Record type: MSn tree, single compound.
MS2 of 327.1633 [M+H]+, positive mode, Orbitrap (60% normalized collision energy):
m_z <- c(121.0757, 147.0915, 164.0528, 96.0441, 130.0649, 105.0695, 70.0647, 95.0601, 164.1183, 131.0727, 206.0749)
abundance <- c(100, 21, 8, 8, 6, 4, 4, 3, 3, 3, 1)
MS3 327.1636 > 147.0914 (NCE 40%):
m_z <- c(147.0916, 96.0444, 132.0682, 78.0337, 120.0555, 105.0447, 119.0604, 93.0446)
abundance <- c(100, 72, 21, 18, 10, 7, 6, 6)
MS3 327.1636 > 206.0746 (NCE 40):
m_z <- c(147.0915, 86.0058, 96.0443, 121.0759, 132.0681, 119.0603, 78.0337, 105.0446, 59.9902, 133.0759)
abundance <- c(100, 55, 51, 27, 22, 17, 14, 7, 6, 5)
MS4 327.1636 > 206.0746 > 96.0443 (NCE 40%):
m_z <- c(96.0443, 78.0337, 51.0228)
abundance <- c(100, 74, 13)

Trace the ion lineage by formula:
C18H23N4S+ -(C9H12N2S)-> C9H11N2+
C18H23N4S+ -(C8H11N)-> C10H12N3S+
- Which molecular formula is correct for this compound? C18H22N4S
- Suggested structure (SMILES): c1(C)cc(C)ccc1NC(=S)N1CCN(c2ccccn2)CC1
